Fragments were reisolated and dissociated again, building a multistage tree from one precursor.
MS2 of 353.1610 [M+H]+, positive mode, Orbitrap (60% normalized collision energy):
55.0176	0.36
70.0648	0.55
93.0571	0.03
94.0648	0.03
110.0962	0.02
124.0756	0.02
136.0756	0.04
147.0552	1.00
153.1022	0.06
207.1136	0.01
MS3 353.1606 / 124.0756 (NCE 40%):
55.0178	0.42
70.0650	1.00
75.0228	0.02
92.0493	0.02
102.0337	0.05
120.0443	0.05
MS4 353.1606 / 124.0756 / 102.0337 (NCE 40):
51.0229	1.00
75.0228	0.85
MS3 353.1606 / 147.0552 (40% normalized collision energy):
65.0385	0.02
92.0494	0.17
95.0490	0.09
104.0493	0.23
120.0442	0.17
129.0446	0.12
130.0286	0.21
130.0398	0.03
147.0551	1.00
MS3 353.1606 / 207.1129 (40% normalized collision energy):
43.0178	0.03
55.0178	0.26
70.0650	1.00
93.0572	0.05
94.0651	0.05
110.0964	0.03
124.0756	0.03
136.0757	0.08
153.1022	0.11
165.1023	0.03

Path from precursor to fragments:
C19H21N4O3+, minus C12H11N3O2 gives C7H10NO+, minus H6O gives C7H4N+
C19H21N4O3+, minus C11H14N2O2 gives C8H7N2O+
C19H21N4O3+, minus C8H6N2O gives C11H15N2O2+
formula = C19H20N4O3
smiles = Cc1cc(C2CCCN2C(=O)CCn2cnc3ccccc3c2=O)no1
name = 3-{3-[2-(5-methyl-1,2-oxazol-3-yl)pyrrolidin-1-yl]-3-oxopropyl}-3,4-dihydroquinazolin-4-one
